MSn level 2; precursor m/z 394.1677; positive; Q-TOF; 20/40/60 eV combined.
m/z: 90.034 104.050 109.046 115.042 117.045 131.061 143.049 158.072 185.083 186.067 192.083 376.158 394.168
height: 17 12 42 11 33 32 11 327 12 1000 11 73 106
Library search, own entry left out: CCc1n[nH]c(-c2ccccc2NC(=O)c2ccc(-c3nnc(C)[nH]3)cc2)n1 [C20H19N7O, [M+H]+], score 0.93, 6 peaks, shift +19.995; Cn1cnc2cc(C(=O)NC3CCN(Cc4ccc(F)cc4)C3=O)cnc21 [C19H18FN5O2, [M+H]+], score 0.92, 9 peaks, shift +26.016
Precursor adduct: [M+H]+
Which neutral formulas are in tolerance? C14H25F5N3O2P (-0.1 ppm), C21H20FN5O2 (+0.8 ppm), C11H26F2N5O6P (+3.9 ppm), C16H29ClN3O4P (+5.1 ppm), C18H24ClN5O3 (+9.3 ppm); 101 CHNOPSFCl formulas within 10 ppm
Predicted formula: C21H20FN5O2
Losses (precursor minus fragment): H2O (water) to 376.158
Hallmark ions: 109.046 = fluorobenzyl
Assigned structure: Cn1cnc(-c2ccc(C(=O)NC3CCN(Cc4ccc(F)cc4)C3=O)cc2)n1
